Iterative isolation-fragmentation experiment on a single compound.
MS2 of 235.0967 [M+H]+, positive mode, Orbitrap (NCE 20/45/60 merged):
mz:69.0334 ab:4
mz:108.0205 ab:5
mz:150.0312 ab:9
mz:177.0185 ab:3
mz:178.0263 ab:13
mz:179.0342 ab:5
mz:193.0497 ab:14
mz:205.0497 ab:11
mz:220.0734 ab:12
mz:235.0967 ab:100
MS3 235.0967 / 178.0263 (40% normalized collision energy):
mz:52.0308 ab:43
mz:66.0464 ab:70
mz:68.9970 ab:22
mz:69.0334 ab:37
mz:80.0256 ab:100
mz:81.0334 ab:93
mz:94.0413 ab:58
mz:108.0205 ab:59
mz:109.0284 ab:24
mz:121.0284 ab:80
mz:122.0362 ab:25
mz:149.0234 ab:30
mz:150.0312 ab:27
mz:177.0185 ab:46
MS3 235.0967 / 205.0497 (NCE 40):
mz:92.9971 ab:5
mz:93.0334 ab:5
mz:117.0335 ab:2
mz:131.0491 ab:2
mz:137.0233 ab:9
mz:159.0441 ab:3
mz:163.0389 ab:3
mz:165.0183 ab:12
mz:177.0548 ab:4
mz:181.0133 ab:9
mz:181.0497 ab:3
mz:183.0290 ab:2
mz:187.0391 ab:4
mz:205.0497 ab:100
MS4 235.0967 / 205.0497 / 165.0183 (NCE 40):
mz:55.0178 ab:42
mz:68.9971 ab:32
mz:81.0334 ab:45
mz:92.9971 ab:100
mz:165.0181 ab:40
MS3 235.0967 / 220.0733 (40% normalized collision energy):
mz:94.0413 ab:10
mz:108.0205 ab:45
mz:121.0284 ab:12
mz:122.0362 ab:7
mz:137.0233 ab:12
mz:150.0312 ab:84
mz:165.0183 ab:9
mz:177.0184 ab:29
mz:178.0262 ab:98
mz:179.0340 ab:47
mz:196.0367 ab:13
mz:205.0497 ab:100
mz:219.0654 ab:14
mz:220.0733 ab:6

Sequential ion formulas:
C13H15O4+, minus C4H9 gives C9H6O4+
C13H15O4+, minus C2H6 gives C11H9O4+, minus C3H4 gives C8H5O4+
C13H15O4+, minus CH3 gives C12H12O4+
FORMULA	C13H14O4
SMILES	COc1cc2c(c3c1C(=O)CC(C)O3)CCO2
NAME	Antibiotic LL-D253gamma
